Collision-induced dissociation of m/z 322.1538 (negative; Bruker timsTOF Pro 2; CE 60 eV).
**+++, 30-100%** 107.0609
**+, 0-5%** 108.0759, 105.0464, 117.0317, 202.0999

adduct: [M-H]-
neutral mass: 323.1634
candidate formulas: C7H18F5N9 (+1.7 ppm), C11H22F5N3O2 (-6.6 ppm), C19H21N3O2 (-7.1 ppm), C12H21N9S (-9.2 ppm), C14H24F3N3S (-10.0 ppm); 28 CHNOPSFCl formulas within 10 ppm
formula: C19H21N3O2
smiles: c1ccccc1CC(=O)N1CCCC1C(=O)Nc1cc(C)ccn1
